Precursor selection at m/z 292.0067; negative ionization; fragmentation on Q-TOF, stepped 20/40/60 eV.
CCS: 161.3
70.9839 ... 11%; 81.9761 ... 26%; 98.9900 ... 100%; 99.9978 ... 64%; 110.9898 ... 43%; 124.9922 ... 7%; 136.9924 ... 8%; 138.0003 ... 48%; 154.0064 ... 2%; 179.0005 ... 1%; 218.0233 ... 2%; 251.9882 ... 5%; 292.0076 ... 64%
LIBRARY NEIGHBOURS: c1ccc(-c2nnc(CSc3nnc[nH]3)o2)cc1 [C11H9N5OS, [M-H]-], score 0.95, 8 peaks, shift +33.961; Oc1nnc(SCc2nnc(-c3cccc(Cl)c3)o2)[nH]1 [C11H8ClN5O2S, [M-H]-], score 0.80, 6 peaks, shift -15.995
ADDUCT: [M-H]-
NEUTRAL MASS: 293.0138
CANDIDATE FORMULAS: C11H8ClN5OS (+0.6 ppm), C8H14ClF2NO2S2 (+5.9 ppm), C11H4F5NO3 (+9.7 ppm), C17H5F2NS (+9.9 ppm); 53 CHNOPSFCl formulas within 10 ppm
FORMULA: C11H8ClN5OS
PRECURSOR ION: C11H7ClN5OS-
SMILES: c1(CSc2nnc[nH]2)nnc(-c2ccc(Cl)cc2)o1
